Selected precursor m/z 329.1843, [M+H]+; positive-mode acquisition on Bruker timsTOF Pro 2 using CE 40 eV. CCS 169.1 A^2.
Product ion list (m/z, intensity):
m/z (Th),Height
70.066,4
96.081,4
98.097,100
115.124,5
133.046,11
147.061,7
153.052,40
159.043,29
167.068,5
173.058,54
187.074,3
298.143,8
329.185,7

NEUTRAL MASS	328.1762
PRECURSOR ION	C17H24F3N2O+
FRAGMENTS	298.143 C16H19F3NO+, 187.074 C10H10F3+, 173.058 C9H8F3+, 159.043 C8H6F3+, 115.124 C6H15N2+, 98.097 C6H12N+, 96.081 C6H10N+, 70.066 C4H8N+
NEUTRAL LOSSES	CH5N (methylamine) to 298.143
FORMULA	C17H23F3N2O
RDBE	6
GROUPS	amide; tertiary amine; benzene ring; piperidine; trifluoromethyl
SMILES	C(F)(F)(F)c1ccccc1C(C)CC(=O)NC1CCN(C)CC1
NAME	N-(1-methylpiperidin-4-yl)-3-[2-(trifluoromethyl)phenyl]butanamide
